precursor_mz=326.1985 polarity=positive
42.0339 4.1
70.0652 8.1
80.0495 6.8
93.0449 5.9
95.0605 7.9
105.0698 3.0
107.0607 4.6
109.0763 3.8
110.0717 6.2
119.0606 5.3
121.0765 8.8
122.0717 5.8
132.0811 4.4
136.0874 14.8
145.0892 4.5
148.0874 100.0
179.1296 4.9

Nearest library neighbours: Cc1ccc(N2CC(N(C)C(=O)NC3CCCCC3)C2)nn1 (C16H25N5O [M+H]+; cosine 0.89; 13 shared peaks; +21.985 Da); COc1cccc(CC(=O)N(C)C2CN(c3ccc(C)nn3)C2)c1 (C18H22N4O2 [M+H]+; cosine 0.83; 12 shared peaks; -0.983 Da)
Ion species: [M+H]+
Formula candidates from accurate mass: C15H32FNOS2 (+0.9 ppm), C18H23N5O (+3.0 ppm), C14H28FNO6 (+3.6 ppm); 11 CHNOPSFCl formulas within 5 ppm
Give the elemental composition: C18H23N5O
Main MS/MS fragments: 148.0874 C8H10N3+; 136.0874 C7H10N3+; 121.0765 C7H9N2+
Can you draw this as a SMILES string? Cc1cc(C)cc(NC(=O)N(C)C2CN(c3ccc(C)nn3)C2)c1
Which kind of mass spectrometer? Orbitrap ID-X
Which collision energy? 60% (normalized)
